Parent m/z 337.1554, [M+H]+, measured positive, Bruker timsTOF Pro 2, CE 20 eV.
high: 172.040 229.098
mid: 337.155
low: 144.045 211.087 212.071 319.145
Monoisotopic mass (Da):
336.1474
Which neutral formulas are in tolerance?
C20H20N2O3 (+2.2 ppm), C18H22F2N2S (+2.8 ppm), C10H18F2N8O3 (+3.4 ppm), C20H20F4 (-5.9 ppm); 53 CHNOPSFCl formulas within 10 ppm
Formula:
C20H20N2O3
What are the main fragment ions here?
229.098 C13H13N2O2+, 212.071 C13H10NO2+, 172.040 C10H6NO2+, 144.045 C9H6NO+
What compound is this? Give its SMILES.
Cc1cccc(OC(C)CNC(=O)c2cc3ccccc3c(=O)[nH]2)c1
